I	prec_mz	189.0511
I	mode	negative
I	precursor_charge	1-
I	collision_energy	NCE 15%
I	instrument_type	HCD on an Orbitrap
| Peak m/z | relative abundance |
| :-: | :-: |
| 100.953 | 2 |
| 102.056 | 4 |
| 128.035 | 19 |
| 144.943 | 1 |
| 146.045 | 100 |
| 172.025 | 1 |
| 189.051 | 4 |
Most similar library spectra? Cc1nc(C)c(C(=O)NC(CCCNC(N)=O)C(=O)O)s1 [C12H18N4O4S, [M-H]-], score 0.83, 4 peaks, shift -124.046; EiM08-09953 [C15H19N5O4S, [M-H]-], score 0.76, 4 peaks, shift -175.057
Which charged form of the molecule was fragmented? [M-H]-
Give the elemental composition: C6H10N2O5
Neutral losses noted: CHNO (isocyanic acid) to 146.045
Resolved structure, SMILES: OC(=O)CCC(NC(N)=O)C(=O)O
Compound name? Carglumic acid
